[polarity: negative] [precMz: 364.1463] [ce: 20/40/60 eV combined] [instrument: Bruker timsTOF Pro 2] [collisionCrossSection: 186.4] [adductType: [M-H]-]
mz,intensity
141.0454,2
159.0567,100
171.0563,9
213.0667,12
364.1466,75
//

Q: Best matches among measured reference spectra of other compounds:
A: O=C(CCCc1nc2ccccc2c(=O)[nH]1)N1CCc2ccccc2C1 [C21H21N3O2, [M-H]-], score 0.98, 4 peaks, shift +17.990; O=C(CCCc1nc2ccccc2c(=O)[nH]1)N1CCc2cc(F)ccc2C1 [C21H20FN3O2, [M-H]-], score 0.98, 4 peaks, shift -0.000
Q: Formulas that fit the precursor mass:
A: C21H20FN3O2 (-1.0 ppm), C24H19N3O (+2.1 ppm), C18H21F2N3O3 (-4.2 ppm); 67 CHNOPSFCl formulas within 10 ppm
Q: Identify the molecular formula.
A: C21H20FN3O2
Q: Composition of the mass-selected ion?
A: C21H19FN3O2-
Q: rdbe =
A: 13
Q: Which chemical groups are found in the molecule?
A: amide; benzene ring; pyrimidine; aryl fluoride
Q: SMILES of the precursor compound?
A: c1ccc2nc(CCCC(=O)N3CCc4c(F)cccc4C3)[nH]c(=O)c2c1
